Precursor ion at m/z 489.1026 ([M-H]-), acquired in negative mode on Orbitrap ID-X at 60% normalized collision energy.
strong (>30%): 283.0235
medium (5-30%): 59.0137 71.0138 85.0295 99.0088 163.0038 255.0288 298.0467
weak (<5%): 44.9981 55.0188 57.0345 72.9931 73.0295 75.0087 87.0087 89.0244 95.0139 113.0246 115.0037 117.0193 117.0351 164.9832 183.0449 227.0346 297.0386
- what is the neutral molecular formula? C23H22O12
- Identify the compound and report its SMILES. COc1ccc(-c2cc(=O)c3c(O)c(OC)c(OC4OC(C(=O)O)C(O)C(O)C4O)cc3o2)cc1
- What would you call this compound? Comanthoside B
